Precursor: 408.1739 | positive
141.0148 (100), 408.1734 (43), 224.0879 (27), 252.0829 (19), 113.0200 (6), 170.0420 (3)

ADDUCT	[M+H]+
CANDIDATE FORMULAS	C21H27FNO4P (+1.1 ppm), C31H21N (-1.9 ppm), C20H23F2N3O4 (+2.4 ppm), C20H23F6NO (-4.3 ppm), C20H21N7O3 (-9.7 ppm); 131 CHNOPSFCl formulas within 10 ppm
FORMULA	C20H23F2N3O4
FRAGMENTS	252.0829 C13H12F2NO2+; 224.0879 C12H12F2NO+; 141.0148 C7H3F2O+
SMILES	CC(C)N1C(=O)CC(NC(=O)C2CCN(C(=O)c3ccc(F)cc3F)CC2)C1=O
NAME	1-(2,4-difluorobenzoyl)-N-[2,5-dioxo-1-(propan-2-yl)pyrrolidin-3-yl]piperidine-4-carboxamide
INSTRUMENT	Bruker timsTOF Pro 2
COLLISION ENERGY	20/40/60 eV combined
CCS	188.3
